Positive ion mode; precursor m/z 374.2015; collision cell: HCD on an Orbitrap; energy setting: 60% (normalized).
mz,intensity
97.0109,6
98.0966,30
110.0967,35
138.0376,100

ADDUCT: [M+H]+
FORMULA: C19H27N5OS
SMILES: COc1nccnc1N(C)CC1CCN(Cc2nc3c(s2)CCC3)CC1
